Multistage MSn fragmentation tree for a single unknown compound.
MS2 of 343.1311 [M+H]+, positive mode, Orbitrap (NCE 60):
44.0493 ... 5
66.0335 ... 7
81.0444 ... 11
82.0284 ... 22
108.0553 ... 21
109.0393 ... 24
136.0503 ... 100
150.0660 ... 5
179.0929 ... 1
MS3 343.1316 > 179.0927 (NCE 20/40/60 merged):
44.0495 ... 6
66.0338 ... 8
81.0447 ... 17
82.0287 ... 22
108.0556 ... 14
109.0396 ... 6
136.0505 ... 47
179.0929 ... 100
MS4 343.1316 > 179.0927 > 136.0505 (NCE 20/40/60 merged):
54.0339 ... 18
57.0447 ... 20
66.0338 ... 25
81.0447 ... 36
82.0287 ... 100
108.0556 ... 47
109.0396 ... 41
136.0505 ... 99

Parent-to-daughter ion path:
C16H16FN6O2+ -(C8H5FN2O)-> C8H11N4O+ -(C2H5N)-> C6H6N3O+
Which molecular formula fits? C16H15FN6O2
Tentative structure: CNC(=O)CN(C)c1ncncc1-c1nc(-c2ccccc2F)no1
